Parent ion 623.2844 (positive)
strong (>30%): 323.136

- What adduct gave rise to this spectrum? [2M+Na]+
- Best-fit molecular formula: C17H20N2O3
- Which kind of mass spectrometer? Bruker timsTOF Pro 2
- CE: 20/40/60 eV combined
- Collision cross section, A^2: 244.5
